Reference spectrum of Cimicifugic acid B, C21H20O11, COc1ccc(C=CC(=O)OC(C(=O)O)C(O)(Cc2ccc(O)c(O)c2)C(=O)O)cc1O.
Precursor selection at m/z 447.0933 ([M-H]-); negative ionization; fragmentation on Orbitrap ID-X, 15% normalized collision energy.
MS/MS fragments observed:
#m/z	Rel. Int.	assignment
447.0906	3	C21H19O11-
253.0342	100	C11H9O7-
235.0239	8	C11H7O6-
209.0450	3	C10H9O5-
191.0346	6	C10H7O4-
181.0504	15	C9H9O4-
165.0555	4	C9H9O3-
